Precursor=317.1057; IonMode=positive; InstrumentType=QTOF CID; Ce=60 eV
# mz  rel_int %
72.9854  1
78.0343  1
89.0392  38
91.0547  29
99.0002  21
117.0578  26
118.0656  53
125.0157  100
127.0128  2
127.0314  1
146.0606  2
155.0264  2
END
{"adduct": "[M+H]+", "formula": "C17H17ClN2O2", "smiles": "COc1c(Cl)cccc1CNC(=O)C1CCc2cccnc21"}
